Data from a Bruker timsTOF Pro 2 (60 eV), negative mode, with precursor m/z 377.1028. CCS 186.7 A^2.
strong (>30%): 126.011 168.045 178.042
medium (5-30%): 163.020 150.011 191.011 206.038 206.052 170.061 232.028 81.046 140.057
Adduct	[M-H]-
Precursor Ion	C17H18ClN4O4-
Formula	C17H19ClN4O4
Smiles	CCc1c(C(=O)N2CCOC(CC(=O)O)C2)nnn1-c1cccc(Cl)c1
